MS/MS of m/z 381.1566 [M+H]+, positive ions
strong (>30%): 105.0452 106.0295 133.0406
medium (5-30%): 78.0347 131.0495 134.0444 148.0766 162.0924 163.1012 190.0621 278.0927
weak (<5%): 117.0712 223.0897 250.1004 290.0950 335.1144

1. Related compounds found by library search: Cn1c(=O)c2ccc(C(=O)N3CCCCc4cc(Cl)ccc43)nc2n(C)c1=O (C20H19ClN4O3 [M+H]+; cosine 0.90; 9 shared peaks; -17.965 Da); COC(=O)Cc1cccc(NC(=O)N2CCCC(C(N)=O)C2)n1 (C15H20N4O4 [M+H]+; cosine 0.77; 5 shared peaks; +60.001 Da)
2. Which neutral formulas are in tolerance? C20H26ClFN2S (+1.0 ppm), C20H20N4O4 (+2.3 ppm), C16H24F3N2O3P (+4.4 ppm), C19H24O8 (+5.8 ppm), C20H25FO4S (+9.4 ppm); 110 CHNOPSFCl formulas within 10 ppm
3. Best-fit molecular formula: C20H20N4O4
4. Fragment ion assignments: 190.0621 C9H8N3O2+; 148.0766 C9H10NO+; 106.0295 C6H4NO+
5. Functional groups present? amide; phenol; benzene ring; pyridine; pyrimidine
6. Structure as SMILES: CC1CCN(C(=O)c2ccc3c(=O)n(C)c(=O)n(C)c3n2)c2c(O)cccc21
7. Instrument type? Bruker timsTOF Pro 2
8. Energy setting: 60 eV
9. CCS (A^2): 188.8
